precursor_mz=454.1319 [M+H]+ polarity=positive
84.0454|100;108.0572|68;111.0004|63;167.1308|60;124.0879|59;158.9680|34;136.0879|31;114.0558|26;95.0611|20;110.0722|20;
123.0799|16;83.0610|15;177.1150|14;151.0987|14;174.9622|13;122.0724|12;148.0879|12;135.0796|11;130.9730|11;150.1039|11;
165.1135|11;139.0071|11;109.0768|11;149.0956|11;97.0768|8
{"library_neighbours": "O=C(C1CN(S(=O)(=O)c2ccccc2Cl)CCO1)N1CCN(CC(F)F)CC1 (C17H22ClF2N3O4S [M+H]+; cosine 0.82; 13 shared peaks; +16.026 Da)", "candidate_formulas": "C19H24ClN5O4S (+1.9 ppm), C14H21F6N5O3S (-5.1 ppm), C11H23Cl2F2N9O4 (+6.2 ppm), C12H24Cl2F3N9S (+9.2 ppm); 262 CHNOPSFCl formulas within 10 ppm", "formula": "C19H24ClN5O4S", "groups": "amide; sulfonamide; benzene ring; piperazine; morpholine; pyrazole; aryl chloride", "smiles": "Cn1cc(N2CCN(C(=O)C3CN(S(=O)(=O)c4ccccc4Cl)CCO3)CC2)cn1", "instrument": "Bruker timsTOF Pro 2", "collision_energy": "60 eV", "ccs": "194.5"}
